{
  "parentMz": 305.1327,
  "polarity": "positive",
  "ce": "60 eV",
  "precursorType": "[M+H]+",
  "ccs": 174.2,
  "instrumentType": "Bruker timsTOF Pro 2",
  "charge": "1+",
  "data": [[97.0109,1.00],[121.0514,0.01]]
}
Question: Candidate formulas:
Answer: C16H20N2O2S (+2.9 ppm), C13H19ClF2N4 (-4.0 ppm), C10H20ClF3N4O (-7.7 ppm); 44 CHNOPSFCl formulas within 10 ppm
Question: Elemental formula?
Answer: C16H20N2O2S
Question: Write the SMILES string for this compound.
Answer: COc1ccccc1NC(=O)C(C)N(C)Cc1cccs1
